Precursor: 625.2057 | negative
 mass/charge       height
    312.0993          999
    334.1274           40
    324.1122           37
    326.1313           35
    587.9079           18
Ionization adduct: [2M-H]-. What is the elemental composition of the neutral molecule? C16H15N3O4. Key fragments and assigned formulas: 312.0993 C16H14N3O4-. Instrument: Bruker timsTOF Pro 2. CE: 20 eV. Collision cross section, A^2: 253.5.
